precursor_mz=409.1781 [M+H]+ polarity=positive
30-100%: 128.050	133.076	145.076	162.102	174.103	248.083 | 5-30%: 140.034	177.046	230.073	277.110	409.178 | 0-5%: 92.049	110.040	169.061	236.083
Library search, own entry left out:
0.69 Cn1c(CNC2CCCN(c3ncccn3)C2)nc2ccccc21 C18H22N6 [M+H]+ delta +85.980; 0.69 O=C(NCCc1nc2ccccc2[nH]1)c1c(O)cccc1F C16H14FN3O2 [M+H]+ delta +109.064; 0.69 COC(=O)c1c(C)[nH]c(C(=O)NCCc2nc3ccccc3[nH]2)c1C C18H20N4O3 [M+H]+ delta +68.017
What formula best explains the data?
C21H21FN6O2
What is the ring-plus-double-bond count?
14
Putative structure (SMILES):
O=C(NCc1ncccc1F)c1coc(CCNCCc2nc3ccccc3[nH]2)n1
Instrument:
Orbitrap ID-X
Which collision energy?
NCE 20/30/60 merged
